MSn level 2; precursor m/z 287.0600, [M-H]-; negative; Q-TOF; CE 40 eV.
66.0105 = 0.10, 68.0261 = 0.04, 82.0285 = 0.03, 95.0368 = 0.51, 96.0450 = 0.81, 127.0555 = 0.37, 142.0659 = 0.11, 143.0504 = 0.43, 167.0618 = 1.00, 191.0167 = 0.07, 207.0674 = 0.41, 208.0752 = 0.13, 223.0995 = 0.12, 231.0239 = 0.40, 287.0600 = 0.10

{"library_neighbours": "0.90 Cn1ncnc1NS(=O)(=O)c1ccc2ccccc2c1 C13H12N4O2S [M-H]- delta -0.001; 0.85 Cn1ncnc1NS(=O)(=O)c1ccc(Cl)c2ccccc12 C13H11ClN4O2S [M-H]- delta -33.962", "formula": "C13H12N4O2S", "groups": "sulfonamide; benzene ring", "smiles": "c1ccc(S(=O)(=O)Nc2ncnn2C)c2ccccc12"}
